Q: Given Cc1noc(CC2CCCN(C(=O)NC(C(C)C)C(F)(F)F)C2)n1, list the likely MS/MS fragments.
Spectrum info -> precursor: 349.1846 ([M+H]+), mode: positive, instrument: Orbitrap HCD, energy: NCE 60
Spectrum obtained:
{"ms2": [[70.0650,24],[79.0541,47],[81.0698,100],[83.0238,43],[96.0681,31],[96.0806,47],[124.0756,30],[208.1083,19]]}
